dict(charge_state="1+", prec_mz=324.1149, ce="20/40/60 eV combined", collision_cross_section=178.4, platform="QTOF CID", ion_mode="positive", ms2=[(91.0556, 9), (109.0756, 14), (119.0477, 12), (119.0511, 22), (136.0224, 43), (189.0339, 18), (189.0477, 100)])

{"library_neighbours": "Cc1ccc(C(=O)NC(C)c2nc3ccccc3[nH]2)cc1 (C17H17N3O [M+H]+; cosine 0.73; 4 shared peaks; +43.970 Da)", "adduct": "[M+H-2H2O]+", "candidate_formulas": "C18H18FN3O4 (+1.7 ppm), C16H20F3N3OS (+2.3 ppm), C13H24F2NO6P (-6.1 ppm), C14H24ClF2NO5 (-6.6 ppm), C13H21N5O5S (+6.7 ppm); 83 CHNOPSFCl formulas within 10 ppm", "formula": "C18H18FN3O4", "rdbe": "11", "smiles": "O=C(c1cc(-c2ccc(F)cc2)[nH]n1)N1CC2COCCC2(C(=O)O)C1", "name": "(3aS,7aS)-2-[5-(4-fluorophenyl)-1H-pyrazole-3-carbonyl]-octahydropyrano[3,4-c]pyrrole-7a-carboxylic acid"}
